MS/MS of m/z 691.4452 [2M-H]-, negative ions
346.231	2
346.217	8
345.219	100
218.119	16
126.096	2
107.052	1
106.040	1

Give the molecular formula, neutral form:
C20H30N2O3
Formula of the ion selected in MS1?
C40H59N4O6-
Annotated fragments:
345.219 C20H29N2O3-, 218.119 C13H16NO2-
Proposed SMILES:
O=C(CN(Cc1cccc(O)c1)C1CCC(O)CC1)NC1CCCC1
MS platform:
Bruker timsTOF Pro 2
Collision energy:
60 eV
Collision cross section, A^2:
260.6
